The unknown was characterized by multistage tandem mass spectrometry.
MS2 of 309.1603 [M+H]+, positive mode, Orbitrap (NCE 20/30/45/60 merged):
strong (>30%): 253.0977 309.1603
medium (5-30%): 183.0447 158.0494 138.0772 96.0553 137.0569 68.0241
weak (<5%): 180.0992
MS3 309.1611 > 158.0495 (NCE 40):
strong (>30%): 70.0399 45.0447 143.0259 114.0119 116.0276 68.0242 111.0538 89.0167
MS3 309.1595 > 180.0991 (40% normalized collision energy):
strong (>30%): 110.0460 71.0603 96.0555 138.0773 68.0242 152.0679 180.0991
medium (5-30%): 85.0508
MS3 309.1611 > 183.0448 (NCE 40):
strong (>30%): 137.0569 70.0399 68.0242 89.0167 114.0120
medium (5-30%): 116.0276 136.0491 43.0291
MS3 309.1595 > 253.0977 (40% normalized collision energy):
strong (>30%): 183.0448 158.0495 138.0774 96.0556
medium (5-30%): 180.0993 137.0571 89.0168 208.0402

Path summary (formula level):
C12H21N8S+ -(C4H8)-> C8H13N8S+
Formula: C12H20N8S
Smiles: CCNc1nc(NC(C)(C)C)nc(-n2cnc(SC)n2)n1
Name: N2-TERT-BUTYL-N4-ETHYL-6-[3-(METHYLSULFANYL)-1H-1,2,4-TRIAZOL-1-YL]-1,3,5-TRIAZINE-2,4-DIAMINE
